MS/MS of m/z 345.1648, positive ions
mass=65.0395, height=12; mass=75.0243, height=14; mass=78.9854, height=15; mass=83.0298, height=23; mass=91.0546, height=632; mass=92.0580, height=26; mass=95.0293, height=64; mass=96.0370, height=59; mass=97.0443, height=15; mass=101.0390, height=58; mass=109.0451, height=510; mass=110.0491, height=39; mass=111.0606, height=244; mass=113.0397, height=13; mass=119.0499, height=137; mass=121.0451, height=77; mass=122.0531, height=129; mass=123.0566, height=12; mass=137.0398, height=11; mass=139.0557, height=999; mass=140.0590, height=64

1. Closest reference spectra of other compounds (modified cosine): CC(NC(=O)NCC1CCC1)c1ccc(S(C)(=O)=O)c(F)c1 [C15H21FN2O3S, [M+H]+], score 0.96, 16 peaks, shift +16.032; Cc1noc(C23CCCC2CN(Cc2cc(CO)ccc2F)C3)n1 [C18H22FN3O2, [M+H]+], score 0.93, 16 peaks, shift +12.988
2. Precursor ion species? [M+H]+
3. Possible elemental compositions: C16H22F6O (+0.1 ppm), C16H25FN2O3S (+1.5 ppm), C16H20N6O3 (-6.3 ppm); 62 CHNOPSFCl formulas within 10 ppm
4. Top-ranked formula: C16H25FN2O3S
5. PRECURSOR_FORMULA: C16H26FN2O3S+
6. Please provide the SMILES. CCC(C)(CC)NC(=O)NC(C)c1ccc(S(C)(=O)=O)c(F)c1
7. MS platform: Bruker timsTOF Pro 2
8. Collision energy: 60 eV
9. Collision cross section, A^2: 178.1
